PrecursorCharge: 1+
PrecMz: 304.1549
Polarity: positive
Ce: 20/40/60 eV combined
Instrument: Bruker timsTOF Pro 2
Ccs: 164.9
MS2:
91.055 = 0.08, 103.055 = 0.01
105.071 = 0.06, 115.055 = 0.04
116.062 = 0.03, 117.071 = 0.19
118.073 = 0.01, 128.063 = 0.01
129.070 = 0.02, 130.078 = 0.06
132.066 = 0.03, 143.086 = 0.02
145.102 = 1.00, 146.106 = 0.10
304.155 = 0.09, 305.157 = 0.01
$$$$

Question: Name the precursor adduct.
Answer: [M+H]+
Question: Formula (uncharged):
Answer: C17H21NO4
Question: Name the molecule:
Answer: 4-(1-methyl-1,2,3,4-tetrahydronaphthalene-1-carbonyl)morpholine-2-carboxylic acid
Question: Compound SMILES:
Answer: c1ccc2c(c1)C(C)(C(=O)N1CCOC(C(=O)O)C1)CCC2
